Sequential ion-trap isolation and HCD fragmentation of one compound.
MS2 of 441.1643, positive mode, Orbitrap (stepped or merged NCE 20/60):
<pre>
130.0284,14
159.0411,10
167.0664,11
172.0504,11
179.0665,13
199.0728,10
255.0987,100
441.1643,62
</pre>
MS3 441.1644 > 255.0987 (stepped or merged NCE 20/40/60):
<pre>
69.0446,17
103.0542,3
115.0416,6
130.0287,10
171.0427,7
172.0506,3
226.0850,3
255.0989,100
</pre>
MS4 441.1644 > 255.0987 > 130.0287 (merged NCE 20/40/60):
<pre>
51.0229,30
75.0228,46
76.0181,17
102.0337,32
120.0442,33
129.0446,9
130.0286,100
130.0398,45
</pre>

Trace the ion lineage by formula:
C22H20F3N6O+ -(C10H9F3)-> C12H11N6O+ -(C4H7N5)-> C8H4NO+
1. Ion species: [M+H]+
2. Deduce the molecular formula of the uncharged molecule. C22H19F3N6O
3. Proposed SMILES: Cn1c(-c2n[nH]c(=O)c3ccccc23)nnc1N1CCC(c2ccc(C(F)(F)F)cc2)C1
